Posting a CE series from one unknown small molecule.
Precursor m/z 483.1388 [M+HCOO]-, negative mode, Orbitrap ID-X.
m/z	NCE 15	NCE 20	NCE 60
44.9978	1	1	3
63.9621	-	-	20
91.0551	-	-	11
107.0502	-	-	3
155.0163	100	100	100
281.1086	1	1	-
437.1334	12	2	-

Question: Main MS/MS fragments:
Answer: 437.1334 C24H22FN2O3S-, 91.0551 C7H7-, 63.9621 O2S-
Question: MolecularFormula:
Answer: C24H23FN2O3S
Question: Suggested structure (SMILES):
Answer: Cc1ccc(S(=O)(=O)N2CCCc3cc(NC(=O)Cc4ccc(F)cc4)ccc32)cc1
